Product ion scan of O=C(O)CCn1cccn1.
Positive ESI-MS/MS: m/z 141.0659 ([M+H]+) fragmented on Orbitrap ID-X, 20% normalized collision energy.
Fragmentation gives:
**TALL [> 30 %]** 55.0176 [C3H3O+] 69.0444 [C3H5N2+] 123.0549 [C6H7N2O+]
**MEDIUM [5–30 %]** 73.0281 [C3H5O2+] 141.0655 [C6H9N2O2+]
**SHORT [≤ 5 %]** 86.0032
